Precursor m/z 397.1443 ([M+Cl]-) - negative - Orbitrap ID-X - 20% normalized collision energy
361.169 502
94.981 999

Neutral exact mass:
362.1743
Write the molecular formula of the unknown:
C21H22N4O2
Fragment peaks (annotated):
361.169 C21H21N4O2-
List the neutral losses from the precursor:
ClH (hydrogen chloride) to 361.169
Top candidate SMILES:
Cc1cc(C)cc(C(=O)NCC(=O)NCc2ccccc2-n2ccnc2)c1
